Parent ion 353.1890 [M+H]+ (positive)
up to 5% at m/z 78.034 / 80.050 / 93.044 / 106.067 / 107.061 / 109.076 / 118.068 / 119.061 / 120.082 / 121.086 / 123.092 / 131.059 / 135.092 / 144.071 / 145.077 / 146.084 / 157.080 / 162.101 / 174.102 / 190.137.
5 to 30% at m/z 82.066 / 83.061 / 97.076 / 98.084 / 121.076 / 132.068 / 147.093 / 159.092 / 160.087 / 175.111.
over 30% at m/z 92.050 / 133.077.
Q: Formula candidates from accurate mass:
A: C18H28N2O3S (-1.0 ppm), C19H21FN6 (+1.6 ppm), C16H22F2N6O (-1.7 ppm), C12H29N6O2PS (+2.0 ppm), C14H27F2N4O2P (-6.4 ppm); 47 CHNOPSFCl formulas within 10 ppm
Q: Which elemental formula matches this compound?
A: C19H21FN6
Q: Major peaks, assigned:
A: 147.093 C9H11N2+, 133.077 C8H9N2+, 121.076 C7H9N2+, 98.084 C5H10N2+, 97.076 C5H9N2+, 92.050 C6H6N+, 83.061 C4H7N2+, 82.066 C5H8N+
Q: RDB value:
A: 12
Q: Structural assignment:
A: CN1CCN(c2ncccc2CNc2ncnc3c(F)cccc23)CC1
Q: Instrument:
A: Bruker timsTOF Pro 2
Q: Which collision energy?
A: 60 eV
Q: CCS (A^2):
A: 179.5
